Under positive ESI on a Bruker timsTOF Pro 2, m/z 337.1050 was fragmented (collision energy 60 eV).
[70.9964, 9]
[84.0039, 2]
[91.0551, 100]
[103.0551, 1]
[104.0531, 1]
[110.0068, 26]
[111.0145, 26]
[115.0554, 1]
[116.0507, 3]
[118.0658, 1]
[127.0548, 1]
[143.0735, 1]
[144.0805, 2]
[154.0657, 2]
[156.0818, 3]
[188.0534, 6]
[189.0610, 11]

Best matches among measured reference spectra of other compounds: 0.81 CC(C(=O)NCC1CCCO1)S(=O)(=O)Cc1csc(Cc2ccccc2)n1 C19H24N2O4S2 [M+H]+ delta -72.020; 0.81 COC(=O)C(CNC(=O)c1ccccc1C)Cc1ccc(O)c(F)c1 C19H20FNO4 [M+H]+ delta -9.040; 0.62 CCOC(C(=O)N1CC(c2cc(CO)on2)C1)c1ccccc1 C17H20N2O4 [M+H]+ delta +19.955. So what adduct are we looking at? [M+H]+. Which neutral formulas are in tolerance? C13H21O8P (+0.9 ppm), C10H18Cl2N8O (-1.0 ppm), C12H23ClF2O4S (+1.1 ppm), C16H20N2O2S2 (+3.3 ppm); 93 CHNOPSFCl formulas within 10 ppm. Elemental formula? C16H20N2O2S2. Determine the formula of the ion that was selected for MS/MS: C16H21N2O2S2+. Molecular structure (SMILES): c1(CS(=O)CC(=O)NCCC)csc(Cc2ccccc2)n1.
